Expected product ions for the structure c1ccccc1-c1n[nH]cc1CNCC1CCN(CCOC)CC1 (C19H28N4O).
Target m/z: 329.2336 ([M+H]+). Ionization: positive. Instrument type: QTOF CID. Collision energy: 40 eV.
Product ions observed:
large [above 30% of base peak] | 156.1389 [C9H18NO+]	157.0767 [C10H9N2+]
medium [5-30%] | 130.0659	140.0502 [C10H6N+]	173.1656 [C9H21N2O+]
small [below 5%] | 98.0968 [C6H12N+]	103.0548	124.1126 [C8H14N+]
Collision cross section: 174.7
